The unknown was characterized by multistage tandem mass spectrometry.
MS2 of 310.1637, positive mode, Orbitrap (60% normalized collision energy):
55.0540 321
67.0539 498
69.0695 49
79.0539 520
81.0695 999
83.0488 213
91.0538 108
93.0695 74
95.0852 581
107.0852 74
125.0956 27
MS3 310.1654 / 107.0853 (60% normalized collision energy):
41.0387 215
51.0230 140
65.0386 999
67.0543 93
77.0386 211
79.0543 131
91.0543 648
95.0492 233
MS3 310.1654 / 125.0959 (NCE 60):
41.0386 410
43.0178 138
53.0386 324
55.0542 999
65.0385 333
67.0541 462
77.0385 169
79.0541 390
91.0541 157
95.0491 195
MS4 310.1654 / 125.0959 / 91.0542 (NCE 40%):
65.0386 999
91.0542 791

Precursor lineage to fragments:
C16H24NO5+, minus C8H13NO5 gives C8H11+
C16H24NO5+, minus C8H11NO4 gives C8H13O+, minus CH6O gives C7H7+
- Ion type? [M+H]+
- Which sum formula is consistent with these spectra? C16H23NO5
- SMILES: O=C(O)C12COCC1CN(C(=O)C1(C3CC3)CCOCC1)C2
